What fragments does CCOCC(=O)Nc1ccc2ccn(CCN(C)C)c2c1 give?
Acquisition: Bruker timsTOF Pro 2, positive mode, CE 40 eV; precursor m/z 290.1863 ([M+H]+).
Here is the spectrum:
strong (>30%): 72.0814 [C4H10N+] 158.0839 [C10H10N2+] 159.0918 [C10H11N2+] 171.0923 [C11H11N2+] 173.1078 [C11H13N2+] 233.1292 [C13H17N2O2+]
medium (5-30%): 70.0655 [C4H8N+] 118.0659 [C8H8N+] 142.0661 [C10H8N+] 143.0732 [C10H9N+] 144.0812 [C10H10N+] 145.0789 156.0687 [C10H8N2+] 157.0765 [C10H9N2+] 199.0870 [C12H11N2O+] 247.1450 [C14H19N2O2+]
CCS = 168.4
